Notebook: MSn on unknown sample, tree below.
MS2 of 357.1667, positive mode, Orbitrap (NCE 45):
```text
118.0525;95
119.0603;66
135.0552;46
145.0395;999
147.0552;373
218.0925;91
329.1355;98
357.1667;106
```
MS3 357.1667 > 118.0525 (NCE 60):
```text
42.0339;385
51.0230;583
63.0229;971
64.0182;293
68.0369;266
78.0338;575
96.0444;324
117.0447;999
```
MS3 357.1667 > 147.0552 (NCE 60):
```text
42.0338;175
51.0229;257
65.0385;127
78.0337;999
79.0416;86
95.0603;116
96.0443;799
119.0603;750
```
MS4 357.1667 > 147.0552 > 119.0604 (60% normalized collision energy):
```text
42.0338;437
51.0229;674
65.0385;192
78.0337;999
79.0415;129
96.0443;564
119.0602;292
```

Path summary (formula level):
C17H21N6O3+ -(C10H15N4O3)-> C7H6N2+
C17H21N6O3+ -(C9H14N4O2)-> C8H7N2O+ -(CO)-> C7H7N2+
ADDUCT	[M+H]+
FORMULA	C17H20N6O3
SMILES	CCn1c(C2CC(OC)CN2C(=O)c2ccc3nccn3c2)n[nH]c1=O
